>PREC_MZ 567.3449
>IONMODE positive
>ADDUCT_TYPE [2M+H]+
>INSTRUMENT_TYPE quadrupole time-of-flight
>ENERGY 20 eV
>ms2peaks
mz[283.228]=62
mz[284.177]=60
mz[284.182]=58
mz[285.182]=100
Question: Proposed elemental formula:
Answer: C17H21N3O
